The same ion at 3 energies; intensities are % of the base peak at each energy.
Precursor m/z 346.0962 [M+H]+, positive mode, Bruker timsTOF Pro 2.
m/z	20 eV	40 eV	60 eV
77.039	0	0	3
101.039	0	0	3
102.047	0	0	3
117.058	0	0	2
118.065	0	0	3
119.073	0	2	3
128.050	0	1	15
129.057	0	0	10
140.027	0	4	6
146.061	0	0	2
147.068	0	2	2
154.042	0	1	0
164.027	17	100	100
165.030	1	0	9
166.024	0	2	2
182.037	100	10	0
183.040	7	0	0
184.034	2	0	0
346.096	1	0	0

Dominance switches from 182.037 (C9H9ClNO+) to 164.027 (C9H7ClN+) across the collision energy range.
Formula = C17H16ClN3O3
Smiles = CCNc1ccc(Cl)cc1C(=O)Nc1ccc2c(c1)OCC(=O)N2
